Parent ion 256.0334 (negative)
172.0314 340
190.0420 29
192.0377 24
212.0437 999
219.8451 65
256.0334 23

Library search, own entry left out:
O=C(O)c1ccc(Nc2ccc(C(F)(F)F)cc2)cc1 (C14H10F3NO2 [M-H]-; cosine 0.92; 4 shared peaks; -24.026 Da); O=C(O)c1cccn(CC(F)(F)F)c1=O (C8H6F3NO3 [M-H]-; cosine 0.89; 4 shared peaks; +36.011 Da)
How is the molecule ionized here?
[M-H]-
Neutral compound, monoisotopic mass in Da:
257.0412
Determine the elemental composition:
C10H6F3N3O2
Neutral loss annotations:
CO2 (carbon dioxide) to 212.0437
Calc. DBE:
8
Substructures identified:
carboxylic acid; pyridine; pyrazole; trifluoromethyl
Write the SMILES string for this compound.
O=C(O)c1cnn(-c2ccccn2)c1C(F)(F)F
Which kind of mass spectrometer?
Orbitrap ID-X
Which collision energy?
NCE 20%
